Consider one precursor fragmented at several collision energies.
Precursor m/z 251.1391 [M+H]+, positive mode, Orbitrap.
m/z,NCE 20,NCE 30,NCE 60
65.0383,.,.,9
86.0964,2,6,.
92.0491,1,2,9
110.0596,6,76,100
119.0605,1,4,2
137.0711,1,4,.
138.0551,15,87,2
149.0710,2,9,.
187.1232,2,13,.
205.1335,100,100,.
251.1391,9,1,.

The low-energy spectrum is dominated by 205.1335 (C12H17N2O+), the high-energy spectrum by 110.0596 (C6H8NO+).
FRAGMENTS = 205.1335 C12H17N2O+, 187.1232 C12H15N2+, 138.0551 C7H8NO2+, 110.0596 C6H8NO+
FORMULA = C13H18N2O3
SMILES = Cc1cccnc1C(=O)NC(CC(C)C)C(=O)O
